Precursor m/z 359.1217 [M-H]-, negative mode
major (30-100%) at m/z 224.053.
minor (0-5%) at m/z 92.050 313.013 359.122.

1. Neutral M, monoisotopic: 360.1285
2. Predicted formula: C19H18F2N2O3
3. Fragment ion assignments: 224.053 C11H8F2NO2-
4. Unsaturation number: 11
5. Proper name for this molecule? N-[(3,5-difluorophenyl)methyl]-1-(4-methoxyphenyl)-5-oxopyrrolidine-3-carboxamide
6. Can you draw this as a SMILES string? COc1ccc(N2CC(C(=O)NCc3cc(F)cc(F)c3)CC2=O)cc1
7. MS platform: Orbitrap ID-X
8. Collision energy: 15% (normalized)
